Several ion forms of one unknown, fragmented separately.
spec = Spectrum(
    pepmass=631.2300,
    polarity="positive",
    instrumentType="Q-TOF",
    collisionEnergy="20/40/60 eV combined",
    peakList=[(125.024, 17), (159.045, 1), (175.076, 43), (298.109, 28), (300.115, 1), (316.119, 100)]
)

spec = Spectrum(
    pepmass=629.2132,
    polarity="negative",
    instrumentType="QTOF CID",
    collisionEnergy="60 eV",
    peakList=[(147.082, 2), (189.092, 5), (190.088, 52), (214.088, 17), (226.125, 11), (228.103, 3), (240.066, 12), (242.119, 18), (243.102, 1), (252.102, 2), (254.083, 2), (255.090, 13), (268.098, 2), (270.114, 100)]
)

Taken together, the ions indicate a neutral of 315.1114 from 631.2300 as [2M+H]+; 315.1102 from 629.2132 as [2M-H]-.
Question: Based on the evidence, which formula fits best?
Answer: C17H17NO5
Question: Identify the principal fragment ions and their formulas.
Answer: from the [2M-H]- precursor, 270.114 C16H16NO3-, 242.119 C15H16NO2-, 240.066 C14H10NO3-, 214.088 C13H12NO2-, 190.088 C11H12NO2-
Question: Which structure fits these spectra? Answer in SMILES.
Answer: CC1(C)Cc2ccc(C(=O)NCc3ccc(C(=O)O)o3)cc2O1
